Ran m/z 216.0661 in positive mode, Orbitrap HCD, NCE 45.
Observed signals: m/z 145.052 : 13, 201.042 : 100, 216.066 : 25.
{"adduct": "[M+H]+", "neutral_mass": "215.0582", "precursor_ion": "C12H10NO3+", "fragments": "201.042 C11H7NO3+", "neutral_losses": "CH3 (a methyl radical) to 201.042", "formula": "C12H9NO3", "rdbe": "9", "class": "Furanoquinolines", "groups": "phenol, methoxy, benzene ring, pyridine, furan", "name": "Robustine", "smiles": "COc1c2ccoc2nc2c(O)cccc12"}
